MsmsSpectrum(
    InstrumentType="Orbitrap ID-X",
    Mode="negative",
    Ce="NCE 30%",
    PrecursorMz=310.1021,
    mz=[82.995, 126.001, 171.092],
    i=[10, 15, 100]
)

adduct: [M-H]-
candidate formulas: C11H16F3N3O4 (+0.3 ppm), C17H17N3OS (+0.5 ppm), C16H19ClFNO2 (+1.7 ppm), C15H22NO2PS (-4.9 ppm); 19 CHNOPSFCl formulas within 5 ppm
formula: C17H17N3OS
fragments: 126.001 C5H4NOS-; 82.995 C4H3S-
rdbe: 11
smiles: Cn1nccc1-c1ccc(CCNC(=O)c2ccsc2)cc1
